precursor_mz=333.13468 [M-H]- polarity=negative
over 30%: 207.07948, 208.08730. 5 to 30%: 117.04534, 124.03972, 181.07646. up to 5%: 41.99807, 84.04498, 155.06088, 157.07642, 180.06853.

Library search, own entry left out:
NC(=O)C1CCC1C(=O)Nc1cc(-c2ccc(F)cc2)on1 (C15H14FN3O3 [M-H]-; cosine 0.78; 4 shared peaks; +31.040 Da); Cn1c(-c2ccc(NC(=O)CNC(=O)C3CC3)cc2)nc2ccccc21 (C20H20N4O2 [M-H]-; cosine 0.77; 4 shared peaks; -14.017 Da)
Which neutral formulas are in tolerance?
C10H24ClFN4O5 (+0.1 ppm), C11H22N6O4S (-1.1 ppm), C19H18N4O2 (-3.1 ppm); 29 CHNOPSFCl formulas within 5 ppm
Provide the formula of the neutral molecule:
C19H18N4O2
Write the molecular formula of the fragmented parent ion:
C19H17N4O2-
Determine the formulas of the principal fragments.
208.08730 C13H10N3-, 207.07948 C13H9N3-, 157.07642 C10H9N2-, 124.03972 C6H6NO2-, 117.04534 C7H5N2-
Which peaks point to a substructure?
41.99807 = cyanate
List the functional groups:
amide, benzene ring, imidazole
Translate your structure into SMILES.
O=C(CNC(=O)C1CC1)Nc1ccc(-n2cnc3ccccc32)cc1
Instrument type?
Orbitrap ID-X
Which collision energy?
NCE 60
